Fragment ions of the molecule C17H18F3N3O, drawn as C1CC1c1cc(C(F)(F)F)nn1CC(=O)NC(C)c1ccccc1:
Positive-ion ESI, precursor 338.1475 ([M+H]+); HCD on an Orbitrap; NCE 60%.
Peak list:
|| Peak m/z || intensity || label ||
|| 79.0538 || 7 || C6H7+ ||
|| 95.0487 || 2 ||  ||
|| 103.0538 || 5 || C8H7+ ||
|| 105.0695 || 100 || C8H9+ ||
|| 169.0569 || 5 || C8H7F2N2+ ||
|| 189.0632 || 5 || C8H8F3N2+ ||
